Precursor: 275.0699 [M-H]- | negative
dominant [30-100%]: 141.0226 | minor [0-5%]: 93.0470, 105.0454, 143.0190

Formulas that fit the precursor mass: C13H21ClS2 (-0.5 ppm), C13H13ClN4O (-2.2 ppm), C9H19F2O3PS (+4.0 ppm), C10H13F5O3 (-4.7 ppm), C13H12N2O5 (+9.3 ppm); 43 CHNOPSFCl formulas within 10 ppm
Elemental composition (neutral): C13H13ClN4O
What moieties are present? urea, pyridine, aryl chloride
SMILES: Cc1nccc(NC(=O)NCc2ccncc2)c1Cl
Which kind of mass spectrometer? Bruker timsTOF Pro 2
Energy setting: 20 eV
CCS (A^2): 164.6
